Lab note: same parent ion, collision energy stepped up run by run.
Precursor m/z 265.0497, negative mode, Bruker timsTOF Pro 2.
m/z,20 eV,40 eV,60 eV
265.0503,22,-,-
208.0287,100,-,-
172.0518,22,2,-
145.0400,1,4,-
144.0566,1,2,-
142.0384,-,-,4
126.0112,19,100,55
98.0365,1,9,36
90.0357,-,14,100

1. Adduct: [M-H]-
2. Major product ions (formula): 126.0112 C6H5ClN-; 98.0365 C3H4N3O-; 90.0357 C6H4N-
3. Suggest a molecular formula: C11H11ClN4O2
4. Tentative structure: Cn1ncn(CC(=O)Nc2ccccc2Cl)c1=O
5. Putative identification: N-(2-chlorophenyl)-2-(1-methyl-5-oxo-4,5-dihydro-1H-1,2,4-triazol-4-yl)acetamide
